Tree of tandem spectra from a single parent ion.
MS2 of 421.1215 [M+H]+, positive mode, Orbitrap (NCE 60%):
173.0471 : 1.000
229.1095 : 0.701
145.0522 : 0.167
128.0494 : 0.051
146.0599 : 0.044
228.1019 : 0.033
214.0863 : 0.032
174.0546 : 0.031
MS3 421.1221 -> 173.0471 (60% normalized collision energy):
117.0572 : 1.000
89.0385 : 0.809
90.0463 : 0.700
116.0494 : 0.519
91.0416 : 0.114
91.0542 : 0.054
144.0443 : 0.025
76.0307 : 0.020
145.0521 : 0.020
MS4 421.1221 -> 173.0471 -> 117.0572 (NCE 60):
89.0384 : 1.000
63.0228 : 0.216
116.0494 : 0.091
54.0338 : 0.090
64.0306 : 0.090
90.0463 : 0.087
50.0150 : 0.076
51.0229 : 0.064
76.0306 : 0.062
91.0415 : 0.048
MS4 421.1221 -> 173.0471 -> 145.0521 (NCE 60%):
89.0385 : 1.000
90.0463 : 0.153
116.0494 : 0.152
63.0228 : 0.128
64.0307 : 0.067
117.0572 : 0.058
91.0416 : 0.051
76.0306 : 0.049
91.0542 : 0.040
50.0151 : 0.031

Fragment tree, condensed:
C23H21N2O4S+ -(C13H14NO2S)-> C10H7NO2+ -(C2O2)-> C8H7N+
C23H21N2O4S+ -(C13H14NO2S)-> C10H7NO2+ -(CO)-> C9H7NO+
Give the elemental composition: C23H20N2O4S
Structure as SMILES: c1cc(S(=O)(=O)Nc2ccc3oc4c(c3c2)C(=O)CC(C)(C)C4)c2ncccc2c1
